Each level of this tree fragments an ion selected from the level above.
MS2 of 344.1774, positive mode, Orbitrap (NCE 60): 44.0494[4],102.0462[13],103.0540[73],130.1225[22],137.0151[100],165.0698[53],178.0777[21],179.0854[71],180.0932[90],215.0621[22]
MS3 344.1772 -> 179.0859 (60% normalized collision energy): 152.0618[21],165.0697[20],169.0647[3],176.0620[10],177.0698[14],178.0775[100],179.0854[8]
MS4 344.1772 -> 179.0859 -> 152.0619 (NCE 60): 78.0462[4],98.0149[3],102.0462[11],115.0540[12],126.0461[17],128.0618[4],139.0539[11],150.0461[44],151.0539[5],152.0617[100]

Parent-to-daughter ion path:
C21H27ClNO+ -(C7H16ClNO)-> C14H11+ -(C2H3)-> C12H8+
Precursor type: [M+H]+
Give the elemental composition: C21H26ClNO
Compound: clemastine
Propose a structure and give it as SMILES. CN1CCCC1CCOC(C)(c1ccccc1)c1ccc(Cl)cc1
